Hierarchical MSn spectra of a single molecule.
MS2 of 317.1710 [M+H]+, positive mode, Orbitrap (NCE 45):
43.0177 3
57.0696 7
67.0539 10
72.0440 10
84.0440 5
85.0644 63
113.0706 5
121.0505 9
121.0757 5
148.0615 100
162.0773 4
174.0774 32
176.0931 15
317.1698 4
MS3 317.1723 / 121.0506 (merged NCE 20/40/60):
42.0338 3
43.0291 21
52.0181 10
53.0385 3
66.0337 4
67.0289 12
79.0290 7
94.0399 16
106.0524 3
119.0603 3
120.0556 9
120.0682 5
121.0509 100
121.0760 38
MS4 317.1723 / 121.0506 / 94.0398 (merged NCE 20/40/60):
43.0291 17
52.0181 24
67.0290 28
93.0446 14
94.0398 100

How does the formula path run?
C15H21N6O2+, minus C10H16N2O2 gives C5H5N4+, minus CHN gives C4H4N3+
formula: C15H20N6O2
smiles: C1C(N(C)C(=O)C2CCCCO2)CN1c1ccc2nncn2n1
